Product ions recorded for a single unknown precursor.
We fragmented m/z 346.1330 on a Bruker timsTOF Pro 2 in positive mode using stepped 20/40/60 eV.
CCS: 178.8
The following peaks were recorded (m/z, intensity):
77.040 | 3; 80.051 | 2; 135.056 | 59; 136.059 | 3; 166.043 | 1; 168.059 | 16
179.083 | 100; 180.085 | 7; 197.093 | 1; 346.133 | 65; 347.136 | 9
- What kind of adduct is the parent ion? [M+H]+
- Monoisotopic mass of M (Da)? 345.1244
- Which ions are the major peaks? 168.059 C9H11ClN+
- Any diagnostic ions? 77.040 = phenyl
- MolecularFormula: C18H20ClN3O2
- Structure, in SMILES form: CC1Cc2c(C(=O)N3CCc4cccc(Cl)c4C3)n[nH]c2C(C)O1
